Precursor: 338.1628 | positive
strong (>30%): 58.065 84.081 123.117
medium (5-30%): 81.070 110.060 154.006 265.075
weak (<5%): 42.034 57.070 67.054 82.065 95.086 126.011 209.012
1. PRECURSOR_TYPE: [M+H]+
2. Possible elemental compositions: C16H24N3O3P (0.0 ppm), C17H24ClN3O2 (-0.5 ppm), C12H24ClF4N3O (+3.3 ppm), C13H25FN3O4P (-3.4 ppm), C9H21FN9O2P (+4.6 ppm); 17 CHNOPSFCl formulas within 5 ppm
3. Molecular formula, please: C17H24ClN3O2
4. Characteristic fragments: 84.081 = tetrahydropyridinium (piperidine type); 57.070 = butyl cation
5. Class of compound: Carboxylic acids and derivatives / Amino acids, peptides, and analogues
6. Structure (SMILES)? O=C(Nc1ccc(Cl)cc1)C(=O)NC1CC(C)(C)NC(C)(C)C1
7. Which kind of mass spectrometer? Orbitrap ID-X
8. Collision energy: NCE 45%
